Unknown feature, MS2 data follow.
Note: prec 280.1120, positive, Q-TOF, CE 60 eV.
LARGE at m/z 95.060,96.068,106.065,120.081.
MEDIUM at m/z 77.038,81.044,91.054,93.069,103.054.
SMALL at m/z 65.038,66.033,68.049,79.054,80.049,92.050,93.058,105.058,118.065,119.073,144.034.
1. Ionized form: [M+H]+
2. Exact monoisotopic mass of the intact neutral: 279.1041
3. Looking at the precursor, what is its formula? C13H18N3O2S+
4. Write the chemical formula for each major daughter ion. 120.081 C8H10N+, 106.065 C7H8N+, 96.068 C5H8N2+, 95.060 C5H7N2+, 77.038 C6H5+
5. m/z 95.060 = C5H7N2+
6. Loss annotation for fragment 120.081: C5H8N2O2S
7. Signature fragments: 77.038 = phenyl
8. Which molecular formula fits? C13H17N3O2S
9. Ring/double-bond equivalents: 7
10. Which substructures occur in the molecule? aniline nitrogen; sulfonamide; benzene ring; pyrazole
11. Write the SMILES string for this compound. c1(S(=O)(=O)Nc2ccc(C)cc2C)c(C)n[nH]c1C
12. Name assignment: N-(2,4-dimethylphenyl)-3,5-dimethyl-1H-pyrazole-4-sulfonamide
